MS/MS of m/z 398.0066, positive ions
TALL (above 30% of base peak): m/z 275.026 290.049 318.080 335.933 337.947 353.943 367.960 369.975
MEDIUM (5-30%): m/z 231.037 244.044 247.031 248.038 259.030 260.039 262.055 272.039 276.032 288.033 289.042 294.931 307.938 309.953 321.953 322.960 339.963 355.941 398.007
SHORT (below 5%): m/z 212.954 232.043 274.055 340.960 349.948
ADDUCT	[M+H]+
FORMULA	C16H16BrNO4S
FRAGMENTS	369.975 C14H13BrNO4S+; 367.960 C14H11BrNO4S+; 353.943 C13H9BrNO4S+; 337.947 C13H9BrNO3S+; 335.933 C13H7BrNO3S+; 318.080 C16H16NO4S+; 307.938 C12H7BrNO2S+; 290.049 C14H12NO4S+
NEUTRAL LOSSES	C2H4 (ethylene) to 369.975; BrH (hydrogen bromide) to 318.080
GROUPS	ester; methoxy; benzene ring; thiazole; aryl bromide
SMILES	CCOc1c(Br)cc(C=Cc2ncc(C(=O)OC)s2)cc1OC
NAME	methyl 2-[2-(3-bromo-4-ethoxy-5-methoxyphenyl)ethenyl]-1,3-thiazole-5-carboxylate
INSTRUMENT	Bruker timsTOF Pro 2
COLLISION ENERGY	40 eV
CCS	191.1
